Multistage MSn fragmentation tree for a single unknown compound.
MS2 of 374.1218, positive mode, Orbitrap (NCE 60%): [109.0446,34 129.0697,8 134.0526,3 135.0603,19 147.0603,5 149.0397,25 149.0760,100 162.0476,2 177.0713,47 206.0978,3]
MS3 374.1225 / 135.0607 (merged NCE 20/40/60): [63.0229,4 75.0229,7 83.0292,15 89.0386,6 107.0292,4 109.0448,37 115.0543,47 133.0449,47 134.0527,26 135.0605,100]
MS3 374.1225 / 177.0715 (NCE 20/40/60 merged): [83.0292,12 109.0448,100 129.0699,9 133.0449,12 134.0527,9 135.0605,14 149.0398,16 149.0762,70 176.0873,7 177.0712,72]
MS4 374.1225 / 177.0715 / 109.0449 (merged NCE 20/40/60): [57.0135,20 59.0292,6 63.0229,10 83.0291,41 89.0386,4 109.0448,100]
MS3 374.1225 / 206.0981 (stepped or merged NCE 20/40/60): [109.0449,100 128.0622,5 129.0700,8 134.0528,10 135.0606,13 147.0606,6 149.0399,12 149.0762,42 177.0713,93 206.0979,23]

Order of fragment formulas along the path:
C20H21FNO3S+, minus C11H13NO3S gives C9H8F+
C20H21FNO3S+, minus C9H11NO2S gives C11H10FO+, minus C4H4O gives C7H6F+
C20H21FNO3S+, minus C8H8O2S gives C12H13FNO+
Which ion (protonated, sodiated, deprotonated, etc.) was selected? [M+H]+. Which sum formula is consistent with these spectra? C20H20FNO3S. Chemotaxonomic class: Organoheterocyclic compounds > Thienopyridines. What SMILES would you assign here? O(C(C)=O)c1cc2c(s1)CCN(C(C(=O)C1CC1)c1ccccc1F)C2. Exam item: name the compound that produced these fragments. Prasugrel.
